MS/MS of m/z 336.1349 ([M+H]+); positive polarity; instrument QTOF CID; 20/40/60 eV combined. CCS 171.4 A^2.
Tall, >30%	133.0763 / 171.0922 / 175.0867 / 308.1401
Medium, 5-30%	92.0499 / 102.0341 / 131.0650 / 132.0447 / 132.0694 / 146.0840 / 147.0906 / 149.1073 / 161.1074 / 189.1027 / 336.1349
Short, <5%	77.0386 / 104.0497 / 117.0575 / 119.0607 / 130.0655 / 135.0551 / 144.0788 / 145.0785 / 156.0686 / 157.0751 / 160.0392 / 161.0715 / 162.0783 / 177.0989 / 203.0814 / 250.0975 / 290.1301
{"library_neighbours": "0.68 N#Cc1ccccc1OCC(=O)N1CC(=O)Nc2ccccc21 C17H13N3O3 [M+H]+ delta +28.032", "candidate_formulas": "C13H22ClF4NO2 (+0.3 ppm), C19H17N3O3 (+1.9 ppm), C15H23ClFNO4 (-7.0 ppm), C13H22ClN3O5 (+8.4 ppm); 59 CHNOPSFCl formulas within 10 ppm", "formula": "C19H17N3O3", "fragments": "308.1401 C18H18N3O2+, 171.0922 C11H11N2+, 133.0763 C8H9N2+", "neutral_losses": "CO (carbon monoxide) to 308.1401", "groups": "amide; lactam; nitrile; benzene ring", "smiles": "CC1(C)C(=O)Nc2ccccc2N1C(=O)COc1ccccc1C#N", "name": "2-[2-(2,2-dimethyl-3-oxo-1,2,3,4-tetrahydroquinoxalin-1-yl)-2-oxoethoxy]benzonitrile"}
